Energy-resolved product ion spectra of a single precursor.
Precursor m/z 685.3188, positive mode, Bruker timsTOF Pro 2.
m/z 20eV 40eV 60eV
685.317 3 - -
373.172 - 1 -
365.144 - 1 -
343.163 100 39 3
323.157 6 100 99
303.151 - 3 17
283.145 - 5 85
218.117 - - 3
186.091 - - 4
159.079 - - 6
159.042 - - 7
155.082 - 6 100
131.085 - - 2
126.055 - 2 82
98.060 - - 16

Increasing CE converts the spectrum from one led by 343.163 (C17H22F3N2O2+) to one led by 155.082 (C7H11N2O2+).
adduct	[2M+H]+
fragments	343.163 C17H22F3N2O2+; 323.157 C17H21F2N2O2+; 155.082 C7H11N2O2+; 126.055 C6H8NO2+; 98.060 C5H8NO+
formula	C17H21F3N2O2
smiles	CC(C)(CNC(=O)C1CCNC(=O)C1)c1ccc(C(F)(F)F)cc1
